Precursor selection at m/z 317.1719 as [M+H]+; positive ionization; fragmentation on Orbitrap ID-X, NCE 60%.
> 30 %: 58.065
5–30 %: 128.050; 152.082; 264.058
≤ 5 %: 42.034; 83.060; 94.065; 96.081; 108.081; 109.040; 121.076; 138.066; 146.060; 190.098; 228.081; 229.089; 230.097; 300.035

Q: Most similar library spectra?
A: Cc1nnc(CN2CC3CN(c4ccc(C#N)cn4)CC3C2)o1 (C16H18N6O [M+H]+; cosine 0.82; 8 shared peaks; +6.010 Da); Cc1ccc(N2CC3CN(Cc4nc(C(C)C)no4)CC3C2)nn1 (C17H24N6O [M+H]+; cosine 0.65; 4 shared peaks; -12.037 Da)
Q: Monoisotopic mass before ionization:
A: 316.1648
Q: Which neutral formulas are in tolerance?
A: C15H20N6O2 (-0.5 ppm), C10H21ClN10 (+2.2 ppm), C20H22F2O (+2.4 ppm), C10H23F3N6S (-3.4 ppm); 15 CHNOPSFCl formulas within 5 ppm
Q: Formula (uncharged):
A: C15H20N6O2
Q: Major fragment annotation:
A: 190.098 C10H12N3O+; 152.082 C7H10N3O+; 109.040 C5H5N2O+; 58.065 C3H8N+
Q: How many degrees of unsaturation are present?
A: 9
Q: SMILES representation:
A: COc1ccnc(N2CC3CN(Cc4nc(C)no4)CC3C2)n1
